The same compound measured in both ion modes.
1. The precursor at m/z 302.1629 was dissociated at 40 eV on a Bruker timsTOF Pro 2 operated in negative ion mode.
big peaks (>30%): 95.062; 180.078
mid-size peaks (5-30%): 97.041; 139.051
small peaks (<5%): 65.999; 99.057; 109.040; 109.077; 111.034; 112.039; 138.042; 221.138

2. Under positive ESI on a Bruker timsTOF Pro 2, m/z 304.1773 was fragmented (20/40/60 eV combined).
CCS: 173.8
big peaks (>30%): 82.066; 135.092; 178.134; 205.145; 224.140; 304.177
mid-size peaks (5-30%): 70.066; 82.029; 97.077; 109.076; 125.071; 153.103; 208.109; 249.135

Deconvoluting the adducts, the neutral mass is 303.1702 from 302.1629 as [M-H]-; 303.1700 from 304.1773 as [M+H]+.
FORMULA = C15H21N5O2
FRAGMENTS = from the [M+H]+ precursor, 205.145 C11H17N4+, 178.134 C10H16N3+, 135.092 C8H11N2+, 109.076 C6H9N2+, 82.066 C5H8N+
SMILES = Cc1cc(NC(=O)C(C)N2CC(n3nc(C)cc3C)C2)on1
